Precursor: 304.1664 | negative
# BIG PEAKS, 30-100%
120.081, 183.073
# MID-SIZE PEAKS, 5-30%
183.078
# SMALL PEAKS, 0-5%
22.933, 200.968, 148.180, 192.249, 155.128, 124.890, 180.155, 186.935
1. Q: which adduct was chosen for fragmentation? [M-H]-
2. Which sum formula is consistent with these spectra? C16H23N3O3
3. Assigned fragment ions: 183.078 C8H11N2O3-, 120.081 C8H10N-
4. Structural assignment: CCc1cccc(NC(=O)CN2CCOC(C)C2C(N)=O)c1
5. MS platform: Bruker timsTOF Pro 2
6. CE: 20 eV
7. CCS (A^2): 196.2
